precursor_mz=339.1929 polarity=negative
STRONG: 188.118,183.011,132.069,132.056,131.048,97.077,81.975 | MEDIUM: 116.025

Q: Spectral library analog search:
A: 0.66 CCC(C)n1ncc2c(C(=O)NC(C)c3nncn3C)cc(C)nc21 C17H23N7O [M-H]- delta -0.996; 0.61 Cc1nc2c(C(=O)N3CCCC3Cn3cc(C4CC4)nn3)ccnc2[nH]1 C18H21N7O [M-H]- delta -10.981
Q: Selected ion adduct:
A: [M-H]-
Q: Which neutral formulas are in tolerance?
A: C17H34ClFOS (-0.3 ppm), C10H28N8O3S (-1.0 ppm), C18H24N6O (-2.9 ppm), C12H29ClN6O3 (+3.6 ppm); 18 CHNOPSFCl formulas within 5 ppm
Q: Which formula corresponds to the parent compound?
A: C18H24N6O
Q: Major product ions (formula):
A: 188.118 C11H14N3-, 132.056 C7H6N3-, 131.048 C7H5N3-, 116.025 C6H2N3-, 97.077 C5H9N2-
Q: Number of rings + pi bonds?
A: 10
Q: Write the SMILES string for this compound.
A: CCC(C)n1ncc2c(C(=O)Nc3c(C)nn(C)c3C)cc(C)nc21
Q: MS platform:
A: Orbitrap ID-X
Q: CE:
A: NCE 60%
